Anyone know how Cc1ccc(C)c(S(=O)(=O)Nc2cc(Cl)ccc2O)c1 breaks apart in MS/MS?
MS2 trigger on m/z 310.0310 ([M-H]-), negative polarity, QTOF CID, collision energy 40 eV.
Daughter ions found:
63.963:22 105.071:74 121.066:8 169.033:100
